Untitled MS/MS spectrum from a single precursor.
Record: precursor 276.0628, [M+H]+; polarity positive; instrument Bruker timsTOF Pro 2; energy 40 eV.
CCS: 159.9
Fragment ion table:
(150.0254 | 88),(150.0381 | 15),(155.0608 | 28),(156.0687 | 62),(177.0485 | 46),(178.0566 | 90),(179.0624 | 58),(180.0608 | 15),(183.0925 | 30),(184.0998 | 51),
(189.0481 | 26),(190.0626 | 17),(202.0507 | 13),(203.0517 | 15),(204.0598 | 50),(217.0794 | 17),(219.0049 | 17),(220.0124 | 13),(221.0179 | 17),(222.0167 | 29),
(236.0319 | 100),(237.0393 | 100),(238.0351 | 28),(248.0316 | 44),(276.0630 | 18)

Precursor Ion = C13H14N3S2+
Neutral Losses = C2H4 (ethylene) to 248.0316
Formula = C13H13N3S2
Rdbe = 9
Groups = aniline nitrogen, thioether, thiophene, pyrimidine, alkyne
Smiles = C#CCSc1nc(N)c2c3c(sc2n1)CCCC3
